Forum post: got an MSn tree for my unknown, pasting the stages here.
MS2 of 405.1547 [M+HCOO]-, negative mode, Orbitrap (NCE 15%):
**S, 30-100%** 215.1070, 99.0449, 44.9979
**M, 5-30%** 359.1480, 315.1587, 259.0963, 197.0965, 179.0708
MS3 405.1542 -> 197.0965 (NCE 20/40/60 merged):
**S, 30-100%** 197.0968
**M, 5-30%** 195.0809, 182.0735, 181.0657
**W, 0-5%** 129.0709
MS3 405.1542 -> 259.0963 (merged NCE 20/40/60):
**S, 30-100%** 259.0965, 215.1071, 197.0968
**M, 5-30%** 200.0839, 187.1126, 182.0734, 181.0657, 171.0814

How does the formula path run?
C21H25O8- -(C7H12O7)-> C14H13O-
C21H25O8- -(C6H10O4)-> C15H15O4-
Assigned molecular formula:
C20H24O6
Structural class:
Lipids and lipid-like molecules > Prenol lipids > Terpene lactones
Compound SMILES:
C=C1C(=O)OC2C(OC(=O)C(C)=CC)C(C)=CC(=O)C=C(C)CC(O)C12
